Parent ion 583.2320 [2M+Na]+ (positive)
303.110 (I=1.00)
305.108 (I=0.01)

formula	C17H16N2O2
rdbe	11
instrument	Bruker timsTOF Pro 2
collision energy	20 eV
ccs	243.3
